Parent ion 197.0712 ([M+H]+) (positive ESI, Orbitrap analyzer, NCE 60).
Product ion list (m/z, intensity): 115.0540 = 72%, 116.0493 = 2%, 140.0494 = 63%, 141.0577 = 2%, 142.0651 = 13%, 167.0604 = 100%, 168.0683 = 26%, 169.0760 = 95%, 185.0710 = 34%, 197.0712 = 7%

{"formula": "C12H8N2O", "groups": "aldehyde; benzene ring; pyridine; indole", "name": "9H-pyrido[3,4-b]indole-1-carbaldehyde", "smiles": "O=Cc1nccc2c1[nH]c1ccccc12"}
